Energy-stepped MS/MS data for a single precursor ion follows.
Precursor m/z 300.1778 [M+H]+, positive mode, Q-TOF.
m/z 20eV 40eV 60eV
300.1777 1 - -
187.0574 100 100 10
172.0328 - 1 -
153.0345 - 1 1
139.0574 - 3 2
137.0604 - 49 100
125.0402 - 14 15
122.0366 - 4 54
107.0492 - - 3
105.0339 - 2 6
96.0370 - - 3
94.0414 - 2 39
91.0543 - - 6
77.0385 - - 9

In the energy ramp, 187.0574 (C9H9F2O2+) starts as the base peak and 137.0604 (C8H9O2+) ends as it.
For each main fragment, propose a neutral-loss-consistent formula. 187.0574 C9H9F2O2+; 137.0604 C8H9O2+; 125.0402 C7H6FO+; 122.0366 C7H6O2+; 94.0414 C6H6O+. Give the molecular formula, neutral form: C16H23F2NO2. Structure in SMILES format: O(c1cc(CNCC2CCCCC2)ccc1OC)C(F)F.
